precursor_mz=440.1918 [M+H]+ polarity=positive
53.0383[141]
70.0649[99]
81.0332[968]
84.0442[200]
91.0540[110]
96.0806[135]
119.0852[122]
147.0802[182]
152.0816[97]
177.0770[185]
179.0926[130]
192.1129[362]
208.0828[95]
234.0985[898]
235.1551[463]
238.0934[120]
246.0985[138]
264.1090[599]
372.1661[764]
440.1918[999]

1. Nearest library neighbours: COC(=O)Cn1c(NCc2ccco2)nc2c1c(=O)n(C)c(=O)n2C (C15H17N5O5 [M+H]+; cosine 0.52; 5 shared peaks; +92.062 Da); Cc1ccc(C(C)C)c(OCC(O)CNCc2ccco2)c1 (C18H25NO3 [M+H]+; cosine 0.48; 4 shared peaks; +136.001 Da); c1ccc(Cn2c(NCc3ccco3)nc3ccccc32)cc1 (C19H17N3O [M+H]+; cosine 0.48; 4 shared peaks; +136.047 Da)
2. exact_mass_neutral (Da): 439.1856
3. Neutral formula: C22H25N5O5
4. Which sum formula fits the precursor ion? C22H26N5O5+
5. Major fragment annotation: 372.1661 C18H22N5O4+; 264.1090 C11H14N5O3+; 234.0985 C10H12N5O2+; 177.0770 C8H9N4O+; 81.0332 C5H5O+
6. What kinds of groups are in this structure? alcohol; benzene ring; furan; imidazole; pyrimidine
7. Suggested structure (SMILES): Cc1ccccc1OCC(O)Cn1c(NCc2ccco2)nc2c1c(=O)n(C)c(=O)n2C
8. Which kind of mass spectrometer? Orbitrap ID-X, MSn scans merged into one pseudo-MS2
9. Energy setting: merged NCE 20/30/40/45/60
